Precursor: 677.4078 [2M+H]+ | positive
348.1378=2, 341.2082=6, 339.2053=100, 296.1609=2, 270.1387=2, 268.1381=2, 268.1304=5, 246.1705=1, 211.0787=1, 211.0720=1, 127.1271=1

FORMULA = C21H26N2O2
SMILES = CCN1CCCN(C(=O)c2ccc(COc3ccccc3)cc2)CC1
INSTRUMENT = Bruker timsTOF Pro 2
COLLISION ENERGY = 40 eV
CCS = 264.5
